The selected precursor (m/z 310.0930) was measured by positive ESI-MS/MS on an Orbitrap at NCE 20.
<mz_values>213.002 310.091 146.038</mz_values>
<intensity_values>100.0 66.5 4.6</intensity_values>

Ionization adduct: [M+H]+. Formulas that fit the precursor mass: C15H19NO2S2 (0.0 ppm), C9H12N9O2P (+1.8 ppm), C9H16ClF4N3O2 (-3.2 ppm), C9H17Cl2N7O (-4.7 ppm); 26 CHNOPSFCl formulas within 5 ppm. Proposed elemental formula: C15H19NO2S2. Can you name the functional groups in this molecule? sulfonamide; benzene ring; thiophene. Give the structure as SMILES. Cc1cc(C)c(C)c(S(=O)(=O)NCc2cccs2)c1C.
